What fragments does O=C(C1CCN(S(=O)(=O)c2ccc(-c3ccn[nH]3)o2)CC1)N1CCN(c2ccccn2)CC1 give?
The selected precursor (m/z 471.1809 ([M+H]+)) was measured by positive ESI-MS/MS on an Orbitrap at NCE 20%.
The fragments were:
s (over 30%): [337.132 [C15H21N4O3S+] 471.180 [C22H27N6O4S+]]
m (5 to 30%): [164.118 [C9H14N3+] 257.176 308.070 [C13H14N3O4S+]]
w (up to 5%): [147.091 [C9H11N2+] 280.074 [C12H14N3O3S+] 407.219]
